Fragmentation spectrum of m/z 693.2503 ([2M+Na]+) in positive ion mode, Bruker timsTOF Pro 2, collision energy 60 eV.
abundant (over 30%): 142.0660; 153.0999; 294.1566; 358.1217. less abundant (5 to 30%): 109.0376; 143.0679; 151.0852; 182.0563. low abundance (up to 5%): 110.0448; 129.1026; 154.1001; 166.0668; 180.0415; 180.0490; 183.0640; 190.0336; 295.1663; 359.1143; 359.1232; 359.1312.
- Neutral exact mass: 335.1304
- Empirical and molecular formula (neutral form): C16H21N3O3S
- Assign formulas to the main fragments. 153.0999 C6H14N2NaO+; 151.0852 C6H12N2NaO+; 142.0660 C5H13NNaS+
- Elucidated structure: CC(C)CN(CC(N)=O)S(=O)(=O)Cc1cccc2cccnc12
